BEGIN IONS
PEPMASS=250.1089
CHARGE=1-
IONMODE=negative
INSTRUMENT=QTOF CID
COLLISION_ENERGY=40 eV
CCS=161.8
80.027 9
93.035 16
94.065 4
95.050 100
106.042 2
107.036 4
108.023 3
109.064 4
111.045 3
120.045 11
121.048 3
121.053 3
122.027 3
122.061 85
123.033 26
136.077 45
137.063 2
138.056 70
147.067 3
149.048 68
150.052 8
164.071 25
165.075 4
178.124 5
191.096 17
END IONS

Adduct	[M-H]-
Formula	C13H17NO4
Smiles	CCc1occc1C(=O)NC1CC(CC(=O)O)C1
